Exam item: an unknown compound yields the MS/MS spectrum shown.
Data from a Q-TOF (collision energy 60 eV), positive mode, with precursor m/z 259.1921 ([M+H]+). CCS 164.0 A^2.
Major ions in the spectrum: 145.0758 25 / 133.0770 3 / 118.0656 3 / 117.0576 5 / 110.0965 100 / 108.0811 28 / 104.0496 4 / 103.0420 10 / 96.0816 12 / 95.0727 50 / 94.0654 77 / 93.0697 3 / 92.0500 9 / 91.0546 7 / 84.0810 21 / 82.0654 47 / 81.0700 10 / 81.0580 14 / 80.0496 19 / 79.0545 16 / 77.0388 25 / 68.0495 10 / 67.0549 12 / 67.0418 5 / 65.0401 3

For [M+H]+ the neutral molecule weighs 259.1921 - 1.0073 = 258.1848.
Only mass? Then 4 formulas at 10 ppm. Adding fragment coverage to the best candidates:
C15H22N4 +1.5 ppm, 99%
C12H23FN4O -3.0 ppm, 86%
C14H27ClN2 -5.6 ppm, 54%
C14H26O4 +6.6 ppm, 4%
Fragments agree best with C15H22N4, which has 7 rings plus double bonds and a +1.5 ppm error.
The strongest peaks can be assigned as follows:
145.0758 C9H9N2+, loss of C6H14N2
110.0965 C7H12N+, loss of C8H11N3
108.0811 C7H10N+, loss of C8H13N3
95.0727 C6H9N+, loss of C9H14N3
94.0654 C6H8N+, loss of C9H15N3
82.0654 C5H8N+, loss of C10H15N3
77.0388 C6H5+, loss of C9H18N4; phenyl
Substructure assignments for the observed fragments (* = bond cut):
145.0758 *Cc1nc2ccccc2n1C
110.0965 *CC1CCN(C*)CC1
108.0811 *CC1CCN(C*)CC1
82.0654 *C1CCN(*)CC1
These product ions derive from n1(C)c(CN2CCC(CN)CC2)nc2ccccc21, molecular formula C15H22N4.
